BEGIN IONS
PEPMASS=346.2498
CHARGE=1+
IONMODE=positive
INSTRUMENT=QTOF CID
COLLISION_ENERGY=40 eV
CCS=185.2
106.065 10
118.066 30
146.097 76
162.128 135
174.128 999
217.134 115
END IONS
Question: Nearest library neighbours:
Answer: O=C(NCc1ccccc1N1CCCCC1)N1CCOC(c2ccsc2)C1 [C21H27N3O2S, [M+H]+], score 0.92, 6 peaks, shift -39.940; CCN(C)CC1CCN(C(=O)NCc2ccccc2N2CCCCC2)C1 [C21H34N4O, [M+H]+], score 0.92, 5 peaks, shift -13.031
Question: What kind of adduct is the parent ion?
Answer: [M+H]+
Question: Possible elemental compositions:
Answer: C20H31N3O2 (+2.6 ppm), C15H32ClN7 (+5.1 ppm), C17H35N3O2S (-7.2 ppm), C15H29F2N7 (-7.9 ppm), C17H32F5N (-8.6 ppm); 14 CHNOPSFCl formulas within 10 ppm
Question: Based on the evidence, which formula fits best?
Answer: C20H31N3O2
Question: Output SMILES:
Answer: c1ccc(N2CCCCC2)c(CNC(=O)NCC2CCCC(O)C2)c1
Question: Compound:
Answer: 3-[(3-hydroxycyclohexyl)methyl]-1-{[2-(piperidin-1-yl)phenyl]methyl}urea
